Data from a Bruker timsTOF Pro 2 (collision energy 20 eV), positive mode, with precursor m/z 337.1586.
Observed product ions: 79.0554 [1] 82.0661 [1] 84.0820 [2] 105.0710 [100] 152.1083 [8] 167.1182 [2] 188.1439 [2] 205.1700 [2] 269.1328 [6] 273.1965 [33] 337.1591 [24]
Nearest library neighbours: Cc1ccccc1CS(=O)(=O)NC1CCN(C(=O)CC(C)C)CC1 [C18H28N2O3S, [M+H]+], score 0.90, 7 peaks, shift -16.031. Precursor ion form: [M+H]+. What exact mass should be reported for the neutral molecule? 336.1508. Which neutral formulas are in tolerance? C17H21F5O (+0.2 ppm), C10H24N8OS2 (-0.4 ppm), C17H24N2O3S (+1.7 ppm), C14H25FN2O4S (-1.7 ppm), C15H21FN6S (-5.7 ppm); 50 CHNOPSFCl formulas within 10 ppm. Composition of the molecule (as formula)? C17H24N2O3S. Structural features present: amide, sulfonamide, benzene ring, piperidine. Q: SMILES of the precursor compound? Cc1cccc(CS(=O)(=O)NC2CCN(C(=O)C3CC3)CC2)c1. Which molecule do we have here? N-(1-cyclopropanecarbonylpiperidin-4-yl)-1-(3-methylphenyl)methanesulfonamide.
